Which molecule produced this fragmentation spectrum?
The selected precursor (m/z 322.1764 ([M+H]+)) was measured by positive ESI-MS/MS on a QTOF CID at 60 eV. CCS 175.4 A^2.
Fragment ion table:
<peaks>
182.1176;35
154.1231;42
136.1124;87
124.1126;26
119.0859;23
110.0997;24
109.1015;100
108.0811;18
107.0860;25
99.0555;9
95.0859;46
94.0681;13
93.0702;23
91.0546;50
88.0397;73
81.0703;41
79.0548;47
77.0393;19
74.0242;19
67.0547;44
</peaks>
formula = C16H23N3O4
groups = carboxylic acid; amide; tertiary amine; pyrrolidine
smiles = Cc1cc(NC(=O)CCN2C(C(=O)O)CC3CCCCC32)no1
